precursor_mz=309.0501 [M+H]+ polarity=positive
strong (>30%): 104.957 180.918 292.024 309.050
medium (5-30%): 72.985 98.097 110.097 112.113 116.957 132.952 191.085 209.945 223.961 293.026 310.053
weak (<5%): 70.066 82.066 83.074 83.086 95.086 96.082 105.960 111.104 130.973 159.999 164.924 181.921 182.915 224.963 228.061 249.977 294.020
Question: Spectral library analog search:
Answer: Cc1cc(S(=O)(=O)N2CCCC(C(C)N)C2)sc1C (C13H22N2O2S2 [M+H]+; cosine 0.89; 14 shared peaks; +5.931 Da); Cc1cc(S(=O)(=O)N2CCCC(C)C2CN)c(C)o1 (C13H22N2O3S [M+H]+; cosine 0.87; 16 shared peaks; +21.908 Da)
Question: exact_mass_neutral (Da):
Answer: 308.0420
Question: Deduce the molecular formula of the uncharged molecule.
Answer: C11H17ClN2O2S2
Question: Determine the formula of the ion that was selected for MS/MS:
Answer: C11H18ClN2O2S2+
Question: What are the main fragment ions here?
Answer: 292.024 C11H15ClNO2S2+, 223.961 C6H7ClNO2S2+, 191.085 C7H15N2O2S+, 180.918 C4H2ClO2S2+, 116.957 C4H2ClS+, 110.097 C7H12N+, 98.097 C6H12N+, 72.985 CHN2S+
Question: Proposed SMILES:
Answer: C(N)C1C(C)CCCN1S(=O)(=O)c1ccc(Cl)s1
Question: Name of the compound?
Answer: 1-{1-[(5-chlorothiophen-2-yl)sulfonyl]-3-methylpiperidin-2-yl}methanamine
Question: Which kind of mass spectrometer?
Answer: Bruker timsTOF Pro 2
Question: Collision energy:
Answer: 20/40/60 eV combined
Question: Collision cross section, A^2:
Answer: 169.2
